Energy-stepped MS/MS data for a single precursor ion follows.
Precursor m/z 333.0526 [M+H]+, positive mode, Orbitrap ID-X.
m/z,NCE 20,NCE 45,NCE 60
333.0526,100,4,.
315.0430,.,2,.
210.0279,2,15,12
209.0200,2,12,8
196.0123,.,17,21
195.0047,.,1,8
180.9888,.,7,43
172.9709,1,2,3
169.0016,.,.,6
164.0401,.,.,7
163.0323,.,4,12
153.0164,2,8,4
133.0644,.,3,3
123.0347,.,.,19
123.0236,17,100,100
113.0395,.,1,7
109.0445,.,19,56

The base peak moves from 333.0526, C16H14FN2OS2+, at the lowest energy to 123.0236, C7H4FO+, at the highest.
- Identify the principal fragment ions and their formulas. 210.0279 C9H10N2S2+; 209.0200 C9H9N2S2+; 196.0123 C8H8N2S2+; 180.9888 C7H5N2S2+; 163.0323 C8H7N2S+; 123.0236 C7H4FO+; 109.0445 C7H6F+
- What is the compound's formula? C16H13FN2OS2
- Compound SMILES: CCc1cc2c(SCC(=O)c3ccc(F)cc3)ncnc2s1
